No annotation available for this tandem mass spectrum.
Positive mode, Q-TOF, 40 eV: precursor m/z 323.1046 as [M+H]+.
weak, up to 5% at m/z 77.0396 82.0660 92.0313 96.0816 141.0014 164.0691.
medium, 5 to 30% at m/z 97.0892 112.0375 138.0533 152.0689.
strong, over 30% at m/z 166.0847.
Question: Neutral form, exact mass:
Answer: 322.0963
Question: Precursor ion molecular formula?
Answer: C13H18F3N2O2S+
Question: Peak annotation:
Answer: 166.0847 C7H11F3N+; 152.0689 C6H9F3N+; 138.0533 C5H7F3N+; 112.0375 C3H5F3N+; 97.0892 C6H11N+
Question: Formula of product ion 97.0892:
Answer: C6H11N+
Question: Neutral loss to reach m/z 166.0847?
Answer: C6H7NO2S
Question: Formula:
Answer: C13H17F3N2O2S
Question: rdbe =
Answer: 5
Question: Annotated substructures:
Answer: tertiary amine; sulfonamide; benzene ring; piperidine; trifluoromethyl
Question: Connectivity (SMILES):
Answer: CN1CC(NS(=O)(=O)c2ccccc2)CCC1C(F)(F)F
